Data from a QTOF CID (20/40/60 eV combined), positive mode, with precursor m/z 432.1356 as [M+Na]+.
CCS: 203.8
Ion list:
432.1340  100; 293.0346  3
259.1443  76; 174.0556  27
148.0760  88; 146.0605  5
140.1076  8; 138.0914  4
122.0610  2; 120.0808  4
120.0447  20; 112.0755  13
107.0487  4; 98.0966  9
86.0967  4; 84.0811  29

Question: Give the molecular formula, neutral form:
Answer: C22H23N3O3S
Question: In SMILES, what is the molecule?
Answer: O=C(C1CN(Cc2cc(-c3cccs3)on2)c2ccccc2O1)N1CCCCC1
